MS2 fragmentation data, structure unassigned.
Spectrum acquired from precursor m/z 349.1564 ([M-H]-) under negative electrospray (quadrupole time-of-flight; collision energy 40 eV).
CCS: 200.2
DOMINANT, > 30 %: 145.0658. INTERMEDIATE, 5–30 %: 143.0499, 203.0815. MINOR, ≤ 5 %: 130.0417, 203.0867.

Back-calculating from [M-H]-, 349.1564 + 1.0073 yields a neutral mass of 350.1637 Da.
Elemental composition C21H22N2O3 (+1.8 ppm, RDBE 12), picked from 57 formulas within 10 ppm.
How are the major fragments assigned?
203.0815 C11H11N2O2-, loss of C10H10O
145.0658 C10H9O-, loss of C11H12N2O2
143.0499 C10H7O-, loss of C11H14N2O2
130.0417 C9H6O-, loss of C12H15N2O2
Substructures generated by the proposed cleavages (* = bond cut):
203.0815 *NC(=O)c1ccc2c(c1)CCC(=O)N2C
145.0658 *C1CCCc2c(O)cccc21
Answer: N-(5-hydroxy-1,2,3,4-tetrahydronaphthalen-1-yl)-1-methyl-2-oxo-1,2,3,4-tetrahydroquinoline-6-carboxamide; C21H22N2O3; C1Cc2c(O)cccc2C(NC(=O)c2ccc3c(c2)CCC(=O)N3C)C1
The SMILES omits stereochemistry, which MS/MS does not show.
